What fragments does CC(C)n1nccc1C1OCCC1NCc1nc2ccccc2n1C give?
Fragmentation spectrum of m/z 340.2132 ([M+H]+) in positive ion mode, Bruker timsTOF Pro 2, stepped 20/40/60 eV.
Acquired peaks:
340.2141:47 322.2034:4 310.2035:7 267.1613:2 230.1295:2 179.1183:5 162.1034:3 145.0766:100 133.0765:19 128.0500:4 119.0619:2 118.0633:3 103.0422:2 95.0243:3 92.0498:6 81.0451:4 77.0390:3
Collision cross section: 176.6
